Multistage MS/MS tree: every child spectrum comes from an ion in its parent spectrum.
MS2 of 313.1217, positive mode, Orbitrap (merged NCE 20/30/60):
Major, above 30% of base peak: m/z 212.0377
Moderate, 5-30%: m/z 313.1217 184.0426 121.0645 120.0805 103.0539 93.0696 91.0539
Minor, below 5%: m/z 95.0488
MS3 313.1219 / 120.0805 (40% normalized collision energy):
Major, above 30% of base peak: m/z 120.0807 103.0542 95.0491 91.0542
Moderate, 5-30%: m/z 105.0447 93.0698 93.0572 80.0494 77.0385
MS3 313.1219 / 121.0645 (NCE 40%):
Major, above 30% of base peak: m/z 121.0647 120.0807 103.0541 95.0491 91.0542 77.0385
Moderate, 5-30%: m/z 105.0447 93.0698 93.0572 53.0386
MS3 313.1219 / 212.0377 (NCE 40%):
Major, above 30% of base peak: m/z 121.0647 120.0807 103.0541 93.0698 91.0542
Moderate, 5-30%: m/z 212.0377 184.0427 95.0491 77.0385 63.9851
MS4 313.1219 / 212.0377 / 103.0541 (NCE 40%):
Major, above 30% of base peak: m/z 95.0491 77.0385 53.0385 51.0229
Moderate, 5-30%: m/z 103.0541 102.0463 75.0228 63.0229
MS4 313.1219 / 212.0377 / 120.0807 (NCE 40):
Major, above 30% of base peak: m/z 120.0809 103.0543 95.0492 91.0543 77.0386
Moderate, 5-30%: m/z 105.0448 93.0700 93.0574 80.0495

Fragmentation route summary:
C14H21N2O4S+, minus C6H11NO4S gives C8H10N+
C14H21N2O4S+, minus C5H11NO gives C9H10NO3S+, minus CH3NO3S gives C8H7+
C14H21N2O4S+, minus C5H11NO gives C9H10NO3S+, minus CO3S gives C8H10N+
Adduct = [M+H]+
Formula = C14H20N2O4S
Smiles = c1(C)cc(S(N)(=O)=O)cc(C(=O)NCC2CCCO2)c1C
